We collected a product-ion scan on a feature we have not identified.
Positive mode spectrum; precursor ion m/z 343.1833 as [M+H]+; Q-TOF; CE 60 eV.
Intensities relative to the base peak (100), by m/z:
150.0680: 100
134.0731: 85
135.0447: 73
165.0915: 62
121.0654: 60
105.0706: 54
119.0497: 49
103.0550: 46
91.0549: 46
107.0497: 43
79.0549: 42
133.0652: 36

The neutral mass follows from [M+H]+ as 343.1833 - 1.0073 = 342.1760 Da.
Considering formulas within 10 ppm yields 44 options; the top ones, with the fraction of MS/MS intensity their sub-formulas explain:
C12H22N8O4 -1.1 ppm, 100%
C17H24F2N2O3 +1.5 ppm, 100%
C21H27O2P +3.4 ppm, 100%
C16H26N2O6 -9.0 ppm, 100%
Fragment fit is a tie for C17H24F2N2O3 and C12H22N8O4. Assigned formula C17H24F2N2O3 (+1.5 ppm, RDBE 6).
Fragment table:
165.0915 C10H13O2+, loss of C7H12F2N2O
150.0680 C9H10O2+, loss of C8H15F2N2O
134.0731 C9H10O+, loss of C8H15F2N2O2
133.0652 C9H9O+, loss of C8H16F2N2O2
119.0497 C8H7O+, loss of C9H18F2N2O2
107.0497 C7H7O+, loss of C10H18F2N2O2
Which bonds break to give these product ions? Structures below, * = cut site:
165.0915 *C(C)c1ccc(OC)c(OC)c1
Verdict: COc1ccc(C(C)NC(=O)NC2CCC(F)(F)CC2)cc1OC (formula C17H24F2N2O3).
